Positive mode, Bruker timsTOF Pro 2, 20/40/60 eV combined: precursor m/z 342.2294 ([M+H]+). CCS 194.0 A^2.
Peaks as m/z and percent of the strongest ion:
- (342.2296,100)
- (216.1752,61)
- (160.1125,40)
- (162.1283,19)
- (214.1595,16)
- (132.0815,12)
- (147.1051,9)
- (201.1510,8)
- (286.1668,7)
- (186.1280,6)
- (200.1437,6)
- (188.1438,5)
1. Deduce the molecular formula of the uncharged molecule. C19H27N5O
2. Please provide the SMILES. Cc1n[nH]nc1C(=O)NC1CCN(c2ccc(C(C)(C)C)cc2)CC1
